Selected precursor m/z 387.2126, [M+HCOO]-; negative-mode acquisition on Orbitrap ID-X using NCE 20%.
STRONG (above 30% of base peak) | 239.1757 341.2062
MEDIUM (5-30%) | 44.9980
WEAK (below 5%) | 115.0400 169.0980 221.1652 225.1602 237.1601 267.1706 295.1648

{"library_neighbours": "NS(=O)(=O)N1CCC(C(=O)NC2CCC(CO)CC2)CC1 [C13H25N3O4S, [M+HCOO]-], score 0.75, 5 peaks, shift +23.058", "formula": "C17H30N2O5", "fragments": "341.2062 C17H29N2O5-; 239.1757 C13H23N2O2-; 44.9980 CHO2-", "class": "Organoheterocyclic compounds > Epoxides > Oxirane carboxylic acids and derivatives", "name": "Aloxistatin", "smiles": "CCOC(=O)C1OC1C(=O)NC(CC(C)C)C(=O)NCCC(C)C"}
